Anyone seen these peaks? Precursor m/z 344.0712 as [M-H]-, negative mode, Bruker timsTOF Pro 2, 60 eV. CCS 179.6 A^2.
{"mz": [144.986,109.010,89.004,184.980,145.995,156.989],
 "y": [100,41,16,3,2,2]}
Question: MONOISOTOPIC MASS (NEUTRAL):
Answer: 345.0779
Question: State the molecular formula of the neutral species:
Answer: C15H17ClFNO5
Question: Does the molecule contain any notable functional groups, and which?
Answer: carboxylic acid, amide, benzene ring, aryl fluoride, aryl chloride
Question: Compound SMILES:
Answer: O=C(O)CN(C(=O)COc1ccc(F)c(Cl)c1)C1CCOCC1
